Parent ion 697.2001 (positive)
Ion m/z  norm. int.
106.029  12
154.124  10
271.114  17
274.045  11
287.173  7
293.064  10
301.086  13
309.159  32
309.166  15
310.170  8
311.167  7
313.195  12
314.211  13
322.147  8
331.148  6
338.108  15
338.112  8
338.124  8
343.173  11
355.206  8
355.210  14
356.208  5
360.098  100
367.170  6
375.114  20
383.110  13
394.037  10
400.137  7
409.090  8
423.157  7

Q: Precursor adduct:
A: [2M+Na]+
Q: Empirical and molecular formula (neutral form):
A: C18H15N3O4
Q: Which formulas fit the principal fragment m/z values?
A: 106.029 C6H4NO+
Q: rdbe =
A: 13
Q: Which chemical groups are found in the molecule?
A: amide; benzene ring
Q: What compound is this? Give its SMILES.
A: O=C(Cc1n[nH]c(=O)c2ccccc12)Nc1ccc2c(c1)OCCO2
Q: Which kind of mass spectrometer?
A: Bruker timsTOF Pro 2
Q: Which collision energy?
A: stepped 20/40/60 eV
Q: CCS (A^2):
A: 251.5
